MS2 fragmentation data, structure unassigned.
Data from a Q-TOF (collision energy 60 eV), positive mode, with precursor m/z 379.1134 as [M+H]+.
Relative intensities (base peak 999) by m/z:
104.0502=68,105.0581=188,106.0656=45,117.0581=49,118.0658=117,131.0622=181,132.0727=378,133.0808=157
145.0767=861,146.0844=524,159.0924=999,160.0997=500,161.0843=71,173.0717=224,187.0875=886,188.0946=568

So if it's [M+H]+, the molecule itself is 379.1134 - 1.0073 = 378.1061 Da.
148 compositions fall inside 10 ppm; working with C18H19FN2O4S (+3.1 ppm; RDBE 10).
Fragment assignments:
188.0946 C11H12N2O+, loss of C7H8FO3S
160.0997 C10H12N2+, loss of C8H8FO4S
106.0656 C7H8N+, loss of C11H12FNO4S
Pretty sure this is COCCN1C(=O)CCc2cc(NS(=O)(=O)c3ccccc3F)ccc21 - formula checks out as C18H19FN2O4S.
